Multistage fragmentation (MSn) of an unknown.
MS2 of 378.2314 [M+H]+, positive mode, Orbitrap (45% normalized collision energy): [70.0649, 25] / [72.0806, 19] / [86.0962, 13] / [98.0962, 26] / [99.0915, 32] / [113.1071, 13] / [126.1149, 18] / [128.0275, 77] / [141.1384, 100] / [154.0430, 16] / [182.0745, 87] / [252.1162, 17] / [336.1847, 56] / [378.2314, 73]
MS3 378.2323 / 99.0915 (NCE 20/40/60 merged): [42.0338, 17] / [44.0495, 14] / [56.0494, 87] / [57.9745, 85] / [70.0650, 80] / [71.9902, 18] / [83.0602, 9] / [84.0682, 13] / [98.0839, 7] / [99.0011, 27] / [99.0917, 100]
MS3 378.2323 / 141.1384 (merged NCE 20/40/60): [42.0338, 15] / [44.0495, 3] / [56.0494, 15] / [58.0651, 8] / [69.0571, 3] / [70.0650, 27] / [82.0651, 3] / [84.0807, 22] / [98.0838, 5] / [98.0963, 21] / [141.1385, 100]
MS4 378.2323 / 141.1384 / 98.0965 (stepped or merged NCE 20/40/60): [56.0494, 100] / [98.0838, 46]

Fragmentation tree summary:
C19H32N5OS+, minus C14H21N3OS gives C5H11N2+
C19H32N5OS+, minus C11H15N3OS gives C8H17N2+, minus C2H5N gives C6H12N+
1. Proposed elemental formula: C19H31N5OS
2. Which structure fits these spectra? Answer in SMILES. Cc1nnc(N2CCC(OCC#CCN3CCN(C(C)C)CC3)CC2)s1
3. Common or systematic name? 1-(4-{[1-(5-methyl-1,3,4-thiadiazol-2-yl)piperidin-4-yl]oxy}but-2-yn-1-yl)-4-(propan-2-yl)piperazine
